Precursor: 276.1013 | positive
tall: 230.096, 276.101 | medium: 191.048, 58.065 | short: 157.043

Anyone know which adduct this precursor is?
[M+H]+
Formulas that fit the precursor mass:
C10H17N3O4S (+0.2 ppm), C10H15ClFN5O (-3.2 ppm), C11H13N7S (-4.7 ppm); 15 CHNOPSFCl formulas within 5 ppm
Candidate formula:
C10H17N3O4S
Deduce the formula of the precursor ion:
C10H18N3O4S+
Identify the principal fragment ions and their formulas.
230.096 C9H16N3O2S+; 58.065 C3H8N+
Functional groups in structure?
carboxylic acid; sulfonamide; imidazole
Q: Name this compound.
(2S)-2-(N-methyl-1-ethyl-2-methyl-1H-imidazole-4-sulfonamido)propanoic acid
Annotated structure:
CCn1cc(S(=O)(=O)N(C)C(C)C(=O)O)nc1C
Which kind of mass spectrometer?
Orbitrap ID-X
Energy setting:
NCE 20
